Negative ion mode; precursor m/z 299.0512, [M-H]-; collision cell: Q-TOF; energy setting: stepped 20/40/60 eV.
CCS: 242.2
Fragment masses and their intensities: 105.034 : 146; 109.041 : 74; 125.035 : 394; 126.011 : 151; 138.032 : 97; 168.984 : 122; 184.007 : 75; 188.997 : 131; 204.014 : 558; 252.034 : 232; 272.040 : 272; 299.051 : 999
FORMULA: C12H13FN2O4S
NAME: N-(3,4-dimethyl-1,2-oxazol-5-yl)-2-fluoro-4-methoxybenzene-1-sulfonamide
SMILES: COc1ccc(S(=O)(=O)Nc2onc(C)c2C)c(F)c1
